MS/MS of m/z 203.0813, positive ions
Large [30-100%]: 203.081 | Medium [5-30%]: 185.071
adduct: [M+H]+
candidate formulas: C11H10N2O2 (-1.0 ppm), C8H14ClF3 (+2.0 ppm), C6H11ClN6 (+3.2 ppm)
formula: C11H10N2O2
neutral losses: H2O (water) to 185.071
rdbe: 8
smiles: Cc1cn(-c2ccccc2)nc1C(=O)O
instrument: Orbitrap ID-X
collision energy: NCE 20%
